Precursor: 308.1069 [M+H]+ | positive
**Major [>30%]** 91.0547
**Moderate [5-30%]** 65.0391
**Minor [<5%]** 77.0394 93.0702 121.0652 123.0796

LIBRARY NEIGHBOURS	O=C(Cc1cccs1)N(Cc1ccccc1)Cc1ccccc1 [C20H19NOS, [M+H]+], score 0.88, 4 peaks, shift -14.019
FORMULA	C14H17N3O3S
DIAGNOSTIC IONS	91.0547 = benzyl/tropylium; 77.0394 = phenyl
RDBE	8
GROUPS	sulfone; methoxy; benzene ring
SMILES	c1(CS(=O)(=O)Cc2nc(C3CC3)n[nH]2)ccccc1OC
INSTRUMENT	Bruker timsTOF Pro 2
COLLISION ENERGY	60 eV
CCS	167.0
